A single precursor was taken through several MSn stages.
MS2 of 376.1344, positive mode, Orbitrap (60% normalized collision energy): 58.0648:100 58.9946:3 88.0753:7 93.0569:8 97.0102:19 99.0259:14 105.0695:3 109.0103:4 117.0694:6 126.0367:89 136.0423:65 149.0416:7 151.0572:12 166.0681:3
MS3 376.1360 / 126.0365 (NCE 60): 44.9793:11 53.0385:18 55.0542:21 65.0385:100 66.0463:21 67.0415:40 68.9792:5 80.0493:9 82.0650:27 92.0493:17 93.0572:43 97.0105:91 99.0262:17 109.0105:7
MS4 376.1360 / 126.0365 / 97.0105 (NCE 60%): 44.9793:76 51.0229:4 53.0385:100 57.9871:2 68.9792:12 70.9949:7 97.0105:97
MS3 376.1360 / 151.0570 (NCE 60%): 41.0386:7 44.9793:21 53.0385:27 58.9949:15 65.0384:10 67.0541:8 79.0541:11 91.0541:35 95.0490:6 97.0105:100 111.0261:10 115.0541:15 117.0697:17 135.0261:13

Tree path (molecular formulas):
C15H26N3O4S2+, minus C9H18N2O4S gives C6H8NS+, minus CH3N gives C5H5S+
C15H26N3O4S2+, minus C6H15N3O4S gives C9H11S+
{"adduct": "[M+H]+", "formula": "C15H25N3O4S2", "smiles": "CC(C)(NS(C)(=O)=O)C(=O)NCC(c1cccs1)N1CCOCC1"}
